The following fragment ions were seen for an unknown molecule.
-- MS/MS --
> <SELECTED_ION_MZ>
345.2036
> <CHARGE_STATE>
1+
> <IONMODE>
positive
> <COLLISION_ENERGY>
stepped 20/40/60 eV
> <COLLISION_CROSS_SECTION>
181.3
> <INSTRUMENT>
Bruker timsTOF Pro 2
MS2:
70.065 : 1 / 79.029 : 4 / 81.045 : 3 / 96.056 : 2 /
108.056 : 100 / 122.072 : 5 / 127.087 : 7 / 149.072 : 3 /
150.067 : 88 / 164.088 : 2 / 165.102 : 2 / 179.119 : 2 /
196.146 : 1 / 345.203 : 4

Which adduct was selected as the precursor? [M+H]+. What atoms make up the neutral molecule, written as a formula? C17H24N6O2. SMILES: COc1c(C2CCCN2C(=O)CCNc2ncccn2)c(C)nn1C.
